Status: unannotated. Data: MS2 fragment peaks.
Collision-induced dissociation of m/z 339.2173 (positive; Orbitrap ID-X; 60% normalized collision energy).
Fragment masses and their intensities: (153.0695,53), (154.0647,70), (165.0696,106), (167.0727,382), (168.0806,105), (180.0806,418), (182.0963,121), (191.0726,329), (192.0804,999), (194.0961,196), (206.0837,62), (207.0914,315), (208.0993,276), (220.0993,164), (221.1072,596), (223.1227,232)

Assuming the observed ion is [M+H]+, M is 339.2173 - 1.0073 = 338.2100 Da.
We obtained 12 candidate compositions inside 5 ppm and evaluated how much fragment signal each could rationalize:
C20H34S2 -0.5 ppm, 0%
C10H24F2N10O -0.7 ppm, 67%
C20H26N4O -1.9 ppm, 100%
C19H30O5 +2.1 ppm, 0%
C13H23FN10 +2.7 ppm, 80%
Taking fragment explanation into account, C20H26N4O ranks highest (-1.9 ppm; RDBE 10).
Breaking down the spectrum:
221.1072 C15H13N2+, loss of C5H14N2O
192.0804 C14H10N+, loss of C6H17N3O
191.0726 C14H9N+, loss of C6H18N3O
180.0806 C13H10N+, loss of C7H17N3O
167.0727 C12H9N+, loss of C8H18N3O
Suggested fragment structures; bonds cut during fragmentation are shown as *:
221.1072 *C1C=C2c3cccc4[nH]cc(c34)CC2N(C)C1
167.0727 *C=C1c2cccc3[nH]cc(c23)CC1*
The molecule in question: Lisuride (C20H26N4O), SMILES CCN(CC)C(=O)NC1C=C2c3cccc4[nH]cc(c34)CC2N(C)C1.
Class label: Indoloquinolines
